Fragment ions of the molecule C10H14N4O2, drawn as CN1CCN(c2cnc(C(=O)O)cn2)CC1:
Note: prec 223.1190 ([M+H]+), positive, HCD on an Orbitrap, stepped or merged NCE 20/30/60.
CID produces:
strong (>30%): 58.0649 122.0711 166.0611 179.1292 223.1191
medium (5-30%): 42.0337 56.0493 68.0492 82.0648 95.0601 97.0393 97.0759
